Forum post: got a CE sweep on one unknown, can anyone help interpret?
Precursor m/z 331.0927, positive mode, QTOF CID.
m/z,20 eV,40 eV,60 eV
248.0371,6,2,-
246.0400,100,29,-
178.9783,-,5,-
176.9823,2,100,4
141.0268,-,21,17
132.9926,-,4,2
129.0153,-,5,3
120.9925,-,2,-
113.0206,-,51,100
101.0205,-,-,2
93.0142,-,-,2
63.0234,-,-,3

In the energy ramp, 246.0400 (C10H10F2NO2S+) starts as the base peak and 113.0206 (C6H3F2+) ends as it.
1. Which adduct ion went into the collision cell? [M+H]+
2. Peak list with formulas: 246.0400 C10H10F2NO2S+; 176.9823 C6H3F2O2S+; 113.0206 C6H3F2+
3. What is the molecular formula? C14H16F2N2O3S
4. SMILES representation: O=C(NC1CC1)C1CCCN1S(=O)(=O)c1cccc(F)c1F
5. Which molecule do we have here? N-cyclopropyl-1-(2,3-difluorobenzenesulfonyl)pyrrolidine-2-carboxamide
